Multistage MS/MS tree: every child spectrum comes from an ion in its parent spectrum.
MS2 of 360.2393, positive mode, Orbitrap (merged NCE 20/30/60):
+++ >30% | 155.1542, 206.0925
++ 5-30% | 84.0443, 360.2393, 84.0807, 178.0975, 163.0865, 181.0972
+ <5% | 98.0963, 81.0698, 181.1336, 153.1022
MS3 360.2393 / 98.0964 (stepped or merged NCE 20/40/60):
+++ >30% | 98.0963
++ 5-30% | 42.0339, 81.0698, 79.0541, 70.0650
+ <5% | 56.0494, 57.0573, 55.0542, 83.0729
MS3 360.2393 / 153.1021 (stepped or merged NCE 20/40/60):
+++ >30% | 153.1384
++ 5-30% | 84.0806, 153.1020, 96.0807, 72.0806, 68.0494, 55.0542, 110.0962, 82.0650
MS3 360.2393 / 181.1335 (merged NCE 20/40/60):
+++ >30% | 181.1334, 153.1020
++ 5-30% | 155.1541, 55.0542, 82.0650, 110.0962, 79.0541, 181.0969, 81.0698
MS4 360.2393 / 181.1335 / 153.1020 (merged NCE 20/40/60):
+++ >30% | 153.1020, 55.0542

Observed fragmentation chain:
C19H30N5O2+, minus C13H18N4O2 gives C6H12N+
C19H30N5O2+, minus C11H17N3O gives C8H13N2O+
C19H30N5O2+, minus C9H13N3O gives C10H17N2O+, minus C2H4 gives C8H13N2O+
Q: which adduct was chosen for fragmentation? [M+H]+. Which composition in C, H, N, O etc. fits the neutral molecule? C19H29N5O2. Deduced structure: CCN1CCC2CCC(C1)N2C(=O)Nc1ccc(N2CCOCC2)cn1.
